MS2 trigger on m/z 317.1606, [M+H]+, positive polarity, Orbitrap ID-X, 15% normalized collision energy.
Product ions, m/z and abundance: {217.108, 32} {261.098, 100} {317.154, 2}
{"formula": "C16H20N4O3", "smiles": "c1ccc(-c2noc(C3CCN(C(=O)OC(C)(C)C)C3)n2)nc1"}
